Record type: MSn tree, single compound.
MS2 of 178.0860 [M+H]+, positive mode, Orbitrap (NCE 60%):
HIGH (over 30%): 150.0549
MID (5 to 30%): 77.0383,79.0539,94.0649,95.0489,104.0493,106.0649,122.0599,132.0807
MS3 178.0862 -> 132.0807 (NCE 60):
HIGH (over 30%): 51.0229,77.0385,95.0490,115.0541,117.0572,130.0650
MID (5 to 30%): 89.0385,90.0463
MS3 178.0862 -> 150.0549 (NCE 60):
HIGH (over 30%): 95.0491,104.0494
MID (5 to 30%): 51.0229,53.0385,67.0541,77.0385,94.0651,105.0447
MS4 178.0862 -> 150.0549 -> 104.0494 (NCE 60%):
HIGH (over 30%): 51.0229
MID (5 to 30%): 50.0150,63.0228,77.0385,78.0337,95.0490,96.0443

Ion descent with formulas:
C10H12NO2+ -(CH2O2)-> C9H10N+
C10H12NO2+ -(C2H4)-> C8H8NO2+ -(CH2O2)-> C7H6N+
{"formula": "C10H11NO2", "smiles": "O=C(O)c1ccc2c(c1)CCCN2"}
